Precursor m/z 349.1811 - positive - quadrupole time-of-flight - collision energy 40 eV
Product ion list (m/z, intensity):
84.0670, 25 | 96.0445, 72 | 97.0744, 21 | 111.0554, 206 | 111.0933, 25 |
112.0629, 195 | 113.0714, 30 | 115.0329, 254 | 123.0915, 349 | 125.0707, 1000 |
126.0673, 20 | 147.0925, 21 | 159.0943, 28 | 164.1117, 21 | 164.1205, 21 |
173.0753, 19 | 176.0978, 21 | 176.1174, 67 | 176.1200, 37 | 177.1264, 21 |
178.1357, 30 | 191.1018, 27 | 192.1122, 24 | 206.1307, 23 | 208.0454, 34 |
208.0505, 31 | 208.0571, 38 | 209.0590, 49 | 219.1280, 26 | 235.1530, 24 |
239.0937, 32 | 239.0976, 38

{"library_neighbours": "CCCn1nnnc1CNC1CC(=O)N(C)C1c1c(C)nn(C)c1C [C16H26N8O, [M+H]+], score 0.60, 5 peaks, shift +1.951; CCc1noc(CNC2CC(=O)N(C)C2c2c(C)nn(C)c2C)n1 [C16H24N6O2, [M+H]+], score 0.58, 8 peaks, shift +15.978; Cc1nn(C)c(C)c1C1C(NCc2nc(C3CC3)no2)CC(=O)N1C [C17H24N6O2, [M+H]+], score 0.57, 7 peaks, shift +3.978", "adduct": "[M+H]+", "candidate_formulas": "C8H26ClFN10S (+0.9 ppm), C16H24N6OS (+1.7 ppm), C15H26ClFN4O2 (+2.8 ppm), C13H22F6N4 (-3.0 ppm), C13H20N10O2 (-9.3 ppm); 48 CHNOPSFCl formulas within 10 ppm", "formula": "C16H24N6OS", "fragments": "125.0707 C6H9N2O+; 123.0915 C7H11N2+; 115.0329 C4H7N2S+; 111.0554 C5H7N2O+; 96.0445 C5H6NO+", "smiles": "CCc1nnc(CNC2CC(=O)N(C)C2c2c(C)nn(C)c2C)s1"}
